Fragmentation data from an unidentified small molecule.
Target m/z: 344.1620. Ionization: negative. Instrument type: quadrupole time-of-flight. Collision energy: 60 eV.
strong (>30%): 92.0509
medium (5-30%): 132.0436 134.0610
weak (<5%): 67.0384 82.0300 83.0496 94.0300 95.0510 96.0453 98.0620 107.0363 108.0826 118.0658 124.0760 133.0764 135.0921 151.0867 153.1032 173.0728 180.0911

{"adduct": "[M-H]-", "precursor_ion": "C18H22N3O4-", "fragments": "153.1032 C8H13N2O-; 134.0610 C8H8NO-; 132.0436 C8H6NO-; 124.0760 C7H10NO-; 118.0658 C8H8N-; 95.0510 C6H7O-; 92.0509 C6H6N-; 82.0300 C4H4NO-", "formula": "C18H23N3O4", "rdbe": "9", "smiles": "O=C(O)CN1CCCCC(N2CCN(c3ccccc3)C(=O)C2)C1=O"}
